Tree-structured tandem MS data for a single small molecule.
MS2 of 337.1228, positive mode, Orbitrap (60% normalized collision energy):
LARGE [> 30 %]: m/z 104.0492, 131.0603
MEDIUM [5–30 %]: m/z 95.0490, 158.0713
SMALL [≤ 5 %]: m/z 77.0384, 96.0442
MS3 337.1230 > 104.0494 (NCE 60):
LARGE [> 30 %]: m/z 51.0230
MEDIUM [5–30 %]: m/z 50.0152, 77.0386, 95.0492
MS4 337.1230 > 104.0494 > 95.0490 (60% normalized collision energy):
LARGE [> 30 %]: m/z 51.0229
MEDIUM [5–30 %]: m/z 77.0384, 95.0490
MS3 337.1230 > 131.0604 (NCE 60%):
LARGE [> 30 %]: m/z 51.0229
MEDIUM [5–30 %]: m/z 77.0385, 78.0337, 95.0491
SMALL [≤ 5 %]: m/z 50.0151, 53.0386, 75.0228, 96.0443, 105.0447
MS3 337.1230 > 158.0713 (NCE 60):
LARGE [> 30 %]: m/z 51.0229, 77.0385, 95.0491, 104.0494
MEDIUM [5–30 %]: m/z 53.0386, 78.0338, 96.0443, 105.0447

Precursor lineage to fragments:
C17H17N6S+ -(C10H11N5S)-> C7H6N+
C17H17N6S+ -(C8H9N3S)-> C9H8N3+
Adduct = [M+H]+
Formula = C17H16N6S
Smiles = CCc1cc2c(NCc3ccc(-n4cncn4)cc3)ncnc2s1
